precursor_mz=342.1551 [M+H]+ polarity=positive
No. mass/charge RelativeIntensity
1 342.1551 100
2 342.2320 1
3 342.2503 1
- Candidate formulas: C14H23ClF3N3O (-1.0 ppm), C16H23NO7 (+1.1 ppm), C11H24ClN5O5 (+3.6 ppm); 22 CHNOPSFCl formulas within 5 ppm
- Assigned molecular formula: C16H23NO7
- MS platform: Orbitrap ID-X
- Energy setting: 20% (normalized)
